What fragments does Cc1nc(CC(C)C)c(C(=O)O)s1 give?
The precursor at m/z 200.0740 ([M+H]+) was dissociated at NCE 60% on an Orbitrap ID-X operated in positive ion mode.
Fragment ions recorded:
**above 30% of base peak** 42.034 72.003 113.029 [C5H7NS+]
**5-30%** 70.995 73.010 97.010 [C5H5S+] 114.037 [C5H8NS+] 157.019 [C6H7NO2S+]
